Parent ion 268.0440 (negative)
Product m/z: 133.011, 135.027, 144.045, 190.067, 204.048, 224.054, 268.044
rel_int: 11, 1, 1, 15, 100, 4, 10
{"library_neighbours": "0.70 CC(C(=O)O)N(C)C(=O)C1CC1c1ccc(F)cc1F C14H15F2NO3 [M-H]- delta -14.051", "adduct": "[M-H]-", "neutral_mass": "269.0522", "candidate_formulas": "C13H5F2N5 (-0.1 ppm), C7H12F5NO2S (+1.4 ppm), C12H12FNO3S (-3.4 ppm), C10H6F3N5O (-4.3 ppm), C12H9F2NO4 (+4.9 ppm); 15 CHNOPSFCl formulas within 5 ppm", "formula": "C12H12FNO3S", "fragments": "224.054 C11H11FNOS-, 204.048 C11H10NOS-, 190.067 C11H9FNO-, 133.011 C8H5S-", "neutral_losses": "CO2 (carbon dioxide) to 224.054", "smiles": "O=C(O)C1CSC(Cc2ccccc2F)C(=O)N1", "instrument": "Orbitrap ID-X", "collision_energy": "NCE 20"}
